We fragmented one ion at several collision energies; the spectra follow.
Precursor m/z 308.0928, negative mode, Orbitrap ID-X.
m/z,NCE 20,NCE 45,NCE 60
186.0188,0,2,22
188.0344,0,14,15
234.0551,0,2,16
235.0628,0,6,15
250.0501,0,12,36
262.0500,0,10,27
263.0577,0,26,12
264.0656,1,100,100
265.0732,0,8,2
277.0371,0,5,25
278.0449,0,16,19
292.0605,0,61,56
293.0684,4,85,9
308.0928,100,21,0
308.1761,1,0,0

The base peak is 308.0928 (C18H14NO4-) when the collision energy is low and 264.0656 (C16H10NO3-) when it is high.
Which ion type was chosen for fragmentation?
[M-H]-
Elemental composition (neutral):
C18H15NO4
Identify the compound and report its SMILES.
c12cc(OC)cc(OC)c1c(=O)c(C(=O)c1ccccc1)c[nH]2
